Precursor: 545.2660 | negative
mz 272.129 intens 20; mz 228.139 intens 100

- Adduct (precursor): [2M-H]-
- Molecular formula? C16H19NO3
- What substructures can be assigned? carboxylic acid; amide; benzene ring
- Top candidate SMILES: O=C(O)Cc1ccc(NC(=O)C2CCC=CCC2)cc1
- Which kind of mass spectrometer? Bruker timsTOF Pro 2
- CE: 20 eV
- Collision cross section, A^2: 235.1
